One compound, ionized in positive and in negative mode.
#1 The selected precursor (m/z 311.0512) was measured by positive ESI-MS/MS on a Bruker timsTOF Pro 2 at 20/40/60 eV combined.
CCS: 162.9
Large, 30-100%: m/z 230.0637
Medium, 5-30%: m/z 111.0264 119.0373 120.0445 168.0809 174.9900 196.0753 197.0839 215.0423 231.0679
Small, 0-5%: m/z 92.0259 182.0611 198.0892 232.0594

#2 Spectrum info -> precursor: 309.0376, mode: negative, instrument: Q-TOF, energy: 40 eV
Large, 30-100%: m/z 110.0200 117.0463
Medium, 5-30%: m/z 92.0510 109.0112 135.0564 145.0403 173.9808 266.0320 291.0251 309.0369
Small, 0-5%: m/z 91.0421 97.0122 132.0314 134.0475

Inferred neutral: 310.0439 from 311.0512 as [M+H]+; 310.0449 from 309.0376 as [M-H]-
{"formula": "C13H14N2O3S2", "fragments": "from the [M+H]+ precursor, 174.9900 C6H7O2S2+; 120.0445 C7H6NO+; 119.0373 C7H5NO+; 111.0264 C6H7S+", "smiles": "Cc1cc(S(=O)(=O)Nc2ccccc2C(N)=O)c(C)s1", "name": "2-(2,5-dimethylthiophene-3-sulfonamido)benzamide"}
